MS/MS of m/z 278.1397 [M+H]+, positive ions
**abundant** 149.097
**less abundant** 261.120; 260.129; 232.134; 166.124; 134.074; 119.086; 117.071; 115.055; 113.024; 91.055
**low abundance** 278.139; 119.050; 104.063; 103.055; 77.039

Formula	C15H19NO4
Diagnostic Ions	91.055 = benzyl/tropylium
Smiles	COc1cc(CCNC(=O)C2CC2C(=O)O)ccc1C
Name	2-{[2-(3-methoxy-4-methylphenyl)ethyl]carbamoyl}cyclopropane-1-carboxylic acid
Instrument	Bruker timsTOF Pro 2
Collision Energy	stepped 20/40/60 eV
Ccs	166.2
